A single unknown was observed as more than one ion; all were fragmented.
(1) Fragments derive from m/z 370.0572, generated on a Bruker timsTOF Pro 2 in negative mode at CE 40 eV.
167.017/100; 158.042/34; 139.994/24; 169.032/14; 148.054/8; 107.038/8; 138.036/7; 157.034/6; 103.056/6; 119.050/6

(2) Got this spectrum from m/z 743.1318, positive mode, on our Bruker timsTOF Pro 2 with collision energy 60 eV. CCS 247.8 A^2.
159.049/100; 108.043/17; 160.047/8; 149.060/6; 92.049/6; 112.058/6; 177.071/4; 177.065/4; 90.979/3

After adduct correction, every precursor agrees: 371.0645 from 370.0572 as [M-H]-, 371.0623 from 743.1318 as [2M+H]+.
formula: C16H15F2NO5S
fragments: from the [M-H]- precursor, 167.017 C8H7O2S-, 158.042 C7H6F2NO-, 139.994 C6H4O2S-, 138.036 C7H5FNO-, 107.038 C6H5NO-
smiles: O=C(O)CCc1ccc(S(=O)(=O)Nc2ccc(OC(F)F)cc2)cc1
